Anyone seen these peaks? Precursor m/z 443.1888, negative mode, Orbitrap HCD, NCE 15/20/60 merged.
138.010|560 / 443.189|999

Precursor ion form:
[M+Cl]-
Candidate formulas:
C20H32N4O3S (-0.3 ppm), C19H34ClFN2O4 (+0.7 ppm), C22H33ClF4 (-3.2 ppm); 36 CHNOPSFCl formulas within 5 ppm
Which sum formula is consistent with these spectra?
C20H32N4O3S
Write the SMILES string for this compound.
c1nc(S(=O)(=O)N2CCC(C(=O)NCCC3=CCCCC3)CC2)cn1C(C)C
Can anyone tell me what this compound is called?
N-[2-(CYCLOHEX-1-EN-1-YL)ETHYL]-1-{[1-(PROPAN-2-YL)-1H-IMIDAZOL-4-YL]SULFONYL}PIPERIDINE-4-CARBOXAMIDE
